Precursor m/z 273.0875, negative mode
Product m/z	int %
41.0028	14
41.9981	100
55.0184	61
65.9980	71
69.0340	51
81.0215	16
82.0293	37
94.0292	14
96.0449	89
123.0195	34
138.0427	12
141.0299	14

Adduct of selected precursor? [M-H]-. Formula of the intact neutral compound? C14H14N2O4. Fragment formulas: 138.0427 C6H6N2O2-, 123.0195 C5H3N2O2-, 96.0449 C5H6NO-, 94.0292 C5H4NO-, 82.0293 C4H4NO-, 81.0215 C4H3NO-, 41.9981 CNO-, 41.0028 C2HO-. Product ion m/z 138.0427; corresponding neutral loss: C8H7O2. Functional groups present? carboxylic acid; amide; benzene ring. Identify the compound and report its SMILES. C(=O)(NCc1cccc(C(=O)O)c1)c1c(C)noc1C. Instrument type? Orbitrap ID-X. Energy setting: NCE 60%.
